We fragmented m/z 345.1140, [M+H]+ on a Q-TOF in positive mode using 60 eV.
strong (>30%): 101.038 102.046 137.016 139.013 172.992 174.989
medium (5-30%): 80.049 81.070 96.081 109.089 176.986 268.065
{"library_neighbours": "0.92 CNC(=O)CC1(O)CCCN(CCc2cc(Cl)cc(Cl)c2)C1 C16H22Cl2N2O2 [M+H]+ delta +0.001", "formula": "C16H22Cl2N2O2", "name": "2-{1-[2-(2,6-dichlorophenyl)ethyl]-3-hydroxypiperidin-3-yl}-N-methylacetamide", "smiles": "CNC(=O)CC1(O)CCCN(CCc2c(Cl)cccc2Cl)C1"}
